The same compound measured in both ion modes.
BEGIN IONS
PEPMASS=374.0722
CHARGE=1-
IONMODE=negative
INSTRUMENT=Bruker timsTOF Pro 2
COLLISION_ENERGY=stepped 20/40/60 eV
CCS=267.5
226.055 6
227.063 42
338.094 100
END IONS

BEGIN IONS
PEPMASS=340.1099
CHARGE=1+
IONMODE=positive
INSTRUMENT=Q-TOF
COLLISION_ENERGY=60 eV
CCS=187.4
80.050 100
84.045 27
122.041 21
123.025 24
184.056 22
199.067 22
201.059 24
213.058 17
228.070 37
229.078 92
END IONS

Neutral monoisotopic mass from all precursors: 339.1028 from 374.0722 as [M+Cl]-, 339.1026 from 340.1099 as [M+H]+.
Formula	C18H14FN3O3
Fragments	from the [M+H]+ precursor, 229.078 C13H10FN2O+, 228.070 C13H9FN2O+, 199.067 C12H8FN2+, 184.056 C12H7FN+, 84.045 C4H6NO+
Smiles	C1CC(=O)NC1C(=O)Nc1ccc2nc(-c3ccc(F)cc3)oc2c1
